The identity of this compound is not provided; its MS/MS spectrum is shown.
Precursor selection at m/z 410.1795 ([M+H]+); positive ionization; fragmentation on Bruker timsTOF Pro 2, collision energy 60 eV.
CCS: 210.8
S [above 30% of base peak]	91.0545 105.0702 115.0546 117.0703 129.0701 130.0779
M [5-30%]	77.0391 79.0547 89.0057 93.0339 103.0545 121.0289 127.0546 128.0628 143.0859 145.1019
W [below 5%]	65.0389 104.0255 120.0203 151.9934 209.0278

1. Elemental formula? C24H27NO3S
2. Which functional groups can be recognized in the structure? amide, benzene ring
3. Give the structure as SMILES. Cc1ccccc1C1CC(N(C(=O)c2ccc(S(=O)(=O)C3CC3)cc2)C2CC2)C1
